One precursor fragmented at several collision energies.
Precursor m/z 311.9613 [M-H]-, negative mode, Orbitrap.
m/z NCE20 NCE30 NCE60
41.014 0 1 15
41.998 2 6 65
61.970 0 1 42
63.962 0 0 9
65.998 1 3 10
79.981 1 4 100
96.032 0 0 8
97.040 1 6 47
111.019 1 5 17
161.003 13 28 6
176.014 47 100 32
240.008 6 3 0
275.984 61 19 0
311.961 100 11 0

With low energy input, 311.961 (C8H8Cl2N3O4S-) is the prominent product ion; with high energy input, 79.981 (H2NO2S-) is.
1. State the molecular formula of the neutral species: C8H9Cl2N3O4S
2. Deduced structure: C1(C(=O)NS(=O)(=O)c2c(N)noc2C)CC1(Cl)Cl
